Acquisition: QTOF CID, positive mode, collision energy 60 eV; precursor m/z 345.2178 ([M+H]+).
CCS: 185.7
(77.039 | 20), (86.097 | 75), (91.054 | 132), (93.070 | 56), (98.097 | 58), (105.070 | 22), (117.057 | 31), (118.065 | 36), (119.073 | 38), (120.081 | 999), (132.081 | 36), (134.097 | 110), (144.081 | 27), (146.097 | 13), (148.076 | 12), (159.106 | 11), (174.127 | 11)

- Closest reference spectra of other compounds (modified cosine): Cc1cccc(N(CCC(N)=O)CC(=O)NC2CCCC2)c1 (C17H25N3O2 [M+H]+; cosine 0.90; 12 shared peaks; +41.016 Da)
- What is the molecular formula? C20H28N2O3
- Write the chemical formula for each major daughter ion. 134.097 C9H12N+; 132.081 C9H10N+; 120.081 C8H10N+; 119.073 C8H9N+; 98.097 C6H12N+; 93.070 C7H9+; 91.054 C7H7+; 86.097 C5H12N+
- Which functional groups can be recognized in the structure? amide; benzene ring; piperidine
- Any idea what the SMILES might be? Cc1ccc(N(CC(=O)N2CCCCC2)C(=O)COCC2CC2)cc1
